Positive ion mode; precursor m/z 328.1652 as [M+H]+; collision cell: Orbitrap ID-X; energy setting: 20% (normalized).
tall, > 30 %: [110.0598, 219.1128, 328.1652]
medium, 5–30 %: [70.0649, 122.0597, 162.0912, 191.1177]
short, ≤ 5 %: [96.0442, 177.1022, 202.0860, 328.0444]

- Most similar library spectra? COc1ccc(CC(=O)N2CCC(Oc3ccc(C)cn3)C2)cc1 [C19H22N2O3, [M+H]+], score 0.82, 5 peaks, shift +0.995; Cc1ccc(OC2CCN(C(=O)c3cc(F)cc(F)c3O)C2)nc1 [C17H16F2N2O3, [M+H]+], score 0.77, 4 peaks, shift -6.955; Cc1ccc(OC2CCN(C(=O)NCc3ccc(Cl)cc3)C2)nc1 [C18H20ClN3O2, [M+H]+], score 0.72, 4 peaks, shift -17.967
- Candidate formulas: C15H25ClF3NO (+0.8 ppm), C18H21N3O3 (-1.1 ppm), C13H24F3N3OS (-4.0 ppm), C12H27Cl2N5O (-4.1 ppm); 18 CHNOPSFCl formulas within 5 ppm
- Elemental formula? C18H21N3O3
- Molecular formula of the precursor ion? C18H22N3O3+
- Identify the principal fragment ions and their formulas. 219.1128 C12H15N2O2+, 191.1177 C11H15N2O+, 122.0597 C7H8NO+, 110.0598 C6H8NO+, 70.0649 C4H8N+
- What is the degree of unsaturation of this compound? 10
- Proposed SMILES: Cc1ccc(OC2CCN(C(=O)c3noc4c3CCCC4)C2)nc1
